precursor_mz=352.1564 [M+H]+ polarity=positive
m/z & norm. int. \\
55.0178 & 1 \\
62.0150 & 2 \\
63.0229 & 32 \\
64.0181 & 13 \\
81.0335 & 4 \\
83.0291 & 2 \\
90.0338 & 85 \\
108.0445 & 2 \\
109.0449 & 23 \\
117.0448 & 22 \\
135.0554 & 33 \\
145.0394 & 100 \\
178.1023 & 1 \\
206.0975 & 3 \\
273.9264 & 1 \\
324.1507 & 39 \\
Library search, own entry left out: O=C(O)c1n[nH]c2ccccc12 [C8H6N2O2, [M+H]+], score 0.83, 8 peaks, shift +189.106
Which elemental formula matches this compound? C19H18FN5O
Main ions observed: 109.0449 C7H6F+; 90.0338 C6H4N+; 63.0229 C5H3+
Molecular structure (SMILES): O=C(c1cccc(-n2cnnn2)c1)N1CCCC1Cc1ccc(F)cc1
Instrument: Orbitrap ID-X, MSn scans merged into one pseudo-MS2
Energy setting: NCE 15/20/40/60 merged
